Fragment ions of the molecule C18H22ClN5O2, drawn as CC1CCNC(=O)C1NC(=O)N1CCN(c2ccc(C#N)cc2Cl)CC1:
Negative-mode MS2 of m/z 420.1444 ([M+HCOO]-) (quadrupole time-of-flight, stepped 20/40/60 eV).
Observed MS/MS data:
**strong [>30%]** 220.0643, 374.1370
**medium [5-30%]** 151.0067, 153.0669, 375.1445
**weak [<5%]** 164.0151
Ion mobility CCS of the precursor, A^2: 214.5
